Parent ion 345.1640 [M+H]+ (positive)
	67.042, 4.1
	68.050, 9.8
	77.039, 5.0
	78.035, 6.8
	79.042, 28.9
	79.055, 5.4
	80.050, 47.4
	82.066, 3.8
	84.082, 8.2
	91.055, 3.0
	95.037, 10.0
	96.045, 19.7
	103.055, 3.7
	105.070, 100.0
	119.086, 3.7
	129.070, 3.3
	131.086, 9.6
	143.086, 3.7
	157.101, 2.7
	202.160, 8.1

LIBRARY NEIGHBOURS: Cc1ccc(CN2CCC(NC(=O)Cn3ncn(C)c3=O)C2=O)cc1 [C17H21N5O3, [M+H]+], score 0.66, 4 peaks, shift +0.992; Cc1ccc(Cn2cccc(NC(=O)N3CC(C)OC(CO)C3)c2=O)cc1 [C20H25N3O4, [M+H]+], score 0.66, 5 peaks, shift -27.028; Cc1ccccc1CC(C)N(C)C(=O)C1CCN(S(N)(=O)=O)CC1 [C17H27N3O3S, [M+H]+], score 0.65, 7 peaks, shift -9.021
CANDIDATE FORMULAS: C14H27F2O5P (+0.9 ppm), C19H24N2O2S (+2.5 ppm), C11H23ClF2N6O2 (+8.2 ppm); 63 CHNOPSFCl formulas within 10 ppm
FORMULA: C19H24N2O2S
FRAGMENTS: 131.086 C10H11+; 105.070 C8H9+; 80.050 C5H6N+; 79.042 C5H5N+; 68.050 C4H6N+
DIAGNOSTIC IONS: 84.082 = tetrahydropyridinium (piperidine type), 77.039 = phenyl
SMILES: c1cc(CCC2CCN(S(=O)(=O)c3cccnc3)CC2)ccc1C
INSTRUMENT: Bruker timsTOF Pro 2
COLLISION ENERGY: 60 eV
CCS: 176.2
